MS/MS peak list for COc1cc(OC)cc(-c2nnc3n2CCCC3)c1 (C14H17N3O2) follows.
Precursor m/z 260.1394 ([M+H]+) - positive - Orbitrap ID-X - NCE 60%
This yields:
164.0704 0.344
190.0860 0.065
202.0973 1.000
204.0766 0.023
217.1210 0.097
219.1002 0.127
230.0922 0.023
245.1158 0.060
260.1390 0.072
